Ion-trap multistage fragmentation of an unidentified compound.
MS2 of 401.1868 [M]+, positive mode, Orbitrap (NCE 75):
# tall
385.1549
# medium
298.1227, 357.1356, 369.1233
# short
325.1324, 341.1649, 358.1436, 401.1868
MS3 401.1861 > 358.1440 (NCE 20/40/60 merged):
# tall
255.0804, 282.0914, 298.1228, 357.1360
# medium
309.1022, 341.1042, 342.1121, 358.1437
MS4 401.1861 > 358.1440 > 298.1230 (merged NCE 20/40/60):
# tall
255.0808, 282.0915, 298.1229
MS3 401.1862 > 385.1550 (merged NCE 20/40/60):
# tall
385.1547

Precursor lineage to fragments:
C25H25N2O3+ -(C2H5N)-> C23H20NO3+ -(C2H4O2)-> C21H16NO+
C25H25N2O3+ -(CH4)-> C24H21N2O3+
1. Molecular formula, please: C25H25N2O3+
2. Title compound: TMRM
3. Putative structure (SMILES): C[N+](C)=c1ccc2c(-c3ccccc3C(=O)OC)c3ccc(N(C)C)cc3oc-2c1
